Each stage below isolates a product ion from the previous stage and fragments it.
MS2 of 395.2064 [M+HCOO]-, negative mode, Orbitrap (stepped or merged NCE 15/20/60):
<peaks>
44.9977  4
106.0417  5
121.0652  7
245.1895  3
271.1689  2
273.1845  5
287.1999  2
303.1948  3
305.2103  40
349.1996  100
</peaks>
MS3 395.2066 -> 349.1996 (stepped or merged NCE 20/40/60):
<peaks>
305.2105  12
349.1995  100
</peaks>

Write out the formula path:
C21H31O7- -(CH2O2)-> C20H29O5-
Formula: C20H30O5
Class: Organoheterocyclic compounds / Naphthofurans
Smiles: CC1C2=CC(=O)OC2(O)CC2C1C(O)CC1C(C)(CO)CCCC21C
